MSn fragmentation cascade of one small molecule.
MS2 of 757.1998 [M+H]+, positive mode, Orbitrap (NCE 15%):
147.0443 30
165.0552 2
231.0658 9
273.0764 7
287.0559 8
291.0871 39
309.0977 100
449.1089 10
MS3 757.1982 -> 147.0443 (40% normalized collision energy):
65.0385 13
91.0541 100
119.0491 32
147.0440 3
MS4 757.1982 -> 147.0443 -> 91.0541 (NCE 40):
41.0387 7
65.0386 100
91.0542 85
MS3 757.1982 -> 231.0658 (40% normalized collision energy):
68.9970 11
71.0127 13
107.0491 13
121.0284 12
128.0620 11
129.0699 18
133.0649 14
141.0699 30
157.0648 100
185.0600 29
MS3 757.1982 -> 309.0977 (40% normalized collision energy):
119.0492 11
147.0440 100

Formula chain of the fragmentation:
C36H37O18+ -(C27H30O16)-> C9H7O2+ -(C2O2)-> C7H7+
C36H37O18+ -(C23H26O14)-> C13H11O4+
C36H37O18+ -(C21H20O11)-> C15H17O7+
Anyone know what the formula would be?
C36H36O18
Is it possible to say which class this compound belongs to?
Phenylpropanoids and polyketides > Flavonoids > Flavonoid glycosides
NP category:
Shikimates and Phenylpropanoids; Flavonoids
Structure, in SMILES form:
O=C(C=Cc1ccc(O)cc1)OC1C(Oc2c(-c3ccc(O)cc3)oc3cc(OC4OC(CO)C(O)C(O)C4O)cc(O)c3c2=O)OC(CO)C(O)C1O
Organism(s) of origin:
Ononis vaginalis, Allium victorialis
